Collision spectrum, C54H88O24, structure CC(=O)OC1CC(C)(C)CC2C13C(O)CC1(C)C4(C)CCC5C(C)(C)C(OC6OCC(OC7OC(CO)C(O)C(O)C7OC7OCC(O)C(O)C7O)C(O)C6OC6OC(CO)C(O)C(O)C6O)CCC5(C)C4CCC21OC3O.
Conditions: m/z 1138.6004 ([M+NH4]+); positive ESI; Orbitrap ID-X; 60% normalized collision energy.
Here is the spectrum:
69.0333=70.7 "C4H5O+",85.0282=75.1 "C4H5O2+",95.0855=35.3 "C7H11+",97.0282=100.0 "C5H5O2+",107.0853=50.6 "C8H11+",109.1009=33.8 "C8H13+",119.0852=39.5,145.1013=36.7
